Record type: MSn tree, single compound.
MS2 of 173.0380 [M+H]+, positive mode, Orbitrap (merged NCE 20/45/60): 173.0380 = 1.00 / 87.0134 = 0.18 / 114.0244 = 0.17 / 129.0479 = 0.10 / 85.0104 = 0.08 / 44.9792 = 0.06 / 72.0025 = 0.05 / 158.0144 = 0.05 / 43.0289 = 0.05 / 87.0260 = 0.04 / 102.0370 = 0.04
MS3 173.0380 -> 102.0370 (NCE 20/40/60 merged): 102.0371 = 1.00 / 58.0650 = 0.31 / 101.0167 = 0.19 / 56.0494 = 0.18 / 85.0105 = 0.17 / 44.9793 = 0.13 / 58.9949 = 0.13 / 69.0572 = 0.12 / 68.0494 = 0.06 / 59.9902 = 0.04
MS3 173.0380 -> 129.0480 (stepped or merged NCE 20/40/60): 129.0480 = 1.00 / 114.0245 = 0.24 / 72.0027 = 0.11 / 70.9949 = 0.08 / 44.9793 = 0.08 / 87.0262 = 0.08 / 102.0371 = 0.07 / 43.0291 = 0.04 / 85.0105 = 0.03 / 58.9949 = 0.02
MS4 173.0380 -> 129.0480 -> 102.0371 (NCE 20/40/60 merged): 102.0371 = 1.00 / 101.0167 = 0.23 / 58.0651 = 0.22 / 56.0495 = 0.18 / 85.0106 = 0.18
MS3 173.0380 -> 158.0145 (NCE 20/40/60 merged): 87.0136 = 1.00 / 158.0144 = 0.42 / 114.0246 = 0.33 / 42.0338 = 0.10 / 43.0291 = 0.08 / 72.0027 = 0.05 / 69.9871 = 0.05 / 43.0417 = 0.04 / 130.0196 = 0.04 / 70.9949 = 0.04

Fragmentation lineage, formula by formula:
C6H9N2O2S+ -(CO2)-> C5H9N2S+ -(CHN)-> C4H8NS+
C6H9N2O2S+ -(CH3)-> C5H6N2O2S+
Q: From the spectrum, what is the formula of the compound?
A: C6H8N2O2S
Q: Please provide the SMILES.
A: CCc1nc(N)sc1C(=O)O
